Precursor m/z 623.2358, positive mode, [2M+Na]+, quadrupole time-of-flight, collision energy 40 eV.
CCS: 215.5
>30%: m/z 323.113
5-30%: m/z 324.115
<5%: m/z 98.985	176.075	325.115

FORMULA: C15H16N4O3
NAME: N-[1-(3-oxo-3,4-dihydro-2H-1,4-benzoxazin-6-yl)ethyl]-2-(1H-pyrazol-1-yl)acetamide
SMILES: CC(NC(=O)Cn1cccn1)c1ccc2c(c1)NC(=O)CO2
